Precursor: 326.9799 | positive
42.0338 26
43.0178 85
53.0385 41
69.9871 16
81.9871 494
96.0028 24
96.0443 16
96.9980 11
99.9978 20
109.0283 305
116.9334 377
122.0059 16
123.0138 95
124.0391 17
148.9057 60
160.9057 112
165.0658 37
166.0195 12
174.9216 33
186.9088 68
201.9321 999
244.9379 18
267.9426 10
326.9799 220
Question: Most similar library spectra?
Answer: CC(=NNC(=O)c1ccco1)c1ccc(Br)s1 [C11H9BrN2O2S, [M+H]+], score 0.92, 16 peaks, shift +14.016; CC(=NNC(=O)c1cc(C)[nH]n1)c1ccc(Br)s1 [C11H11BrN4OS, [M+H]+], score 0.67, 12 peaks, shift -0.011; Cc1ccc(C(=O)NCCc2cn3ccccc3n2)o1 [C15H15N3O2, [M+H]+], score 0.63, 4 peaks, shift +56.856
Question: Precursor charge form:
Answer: [M+H]+
Question: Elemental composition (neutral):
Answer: C12H11BrN2O2S
Question: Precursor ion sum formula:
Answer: C12H12BrN2O2S+
Question: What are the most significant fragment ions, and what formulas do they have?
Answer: 201.9321 C6H5BrNS+; 160.9057 C4H2BrS+; 123.0138 C6H5NS+; 109.0283 C6H5O2+; 81.9871 C4H2S+
Question: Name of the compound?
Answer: N'-[1-(5-bromo-2-thienyl)ethylidene]-2-methyl-3-furohydrazide
Question: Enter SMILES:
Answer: CC(=NNC(=O)c1ccoc1C)c1ccc(Br)s1
Question: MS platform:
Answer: Orbitrap ID-X, MSn scans merged into one pseudo-MS2
Question: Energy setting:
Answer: stepped or merged NCE 20/30/40/60
